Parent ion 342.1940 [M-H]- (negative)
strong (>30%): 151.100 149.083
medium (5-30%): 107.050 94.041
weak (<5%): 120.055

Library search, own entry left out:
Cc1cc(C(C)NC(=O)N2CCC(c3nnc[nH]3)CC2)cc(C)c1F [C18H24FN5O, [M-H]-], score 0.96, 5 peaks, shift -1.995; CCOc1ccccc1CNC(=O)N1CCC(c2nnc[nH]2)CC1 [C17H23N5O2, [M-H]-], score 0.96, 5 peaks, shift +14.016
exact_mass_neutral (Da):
343.2008
Formula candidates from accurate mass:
C18H25N5O2 (+1.3 ppm), C14H30FNO7 (+1.9 ppm), C13H26ClN9 (+3.8 ppm); 29 CHNOPSFCl formulas within 10 ppm
Neutral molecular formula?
C18H25N5O2
Chemical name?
N-[1-(2-methoxy-5-methylphenyl)ethyl]-4-(4H-1,2,4-triazol-3-yl)piperidine-1-carboxamide
SMILES:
c1(C)ccc(OC)c(C(C)NC(=O)N2CCC(c3nnc[nH]3)CC2)c1
Instrument:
Bruker timsTOF Pro 2
Collision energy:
60 eV
CCS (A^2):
187.6
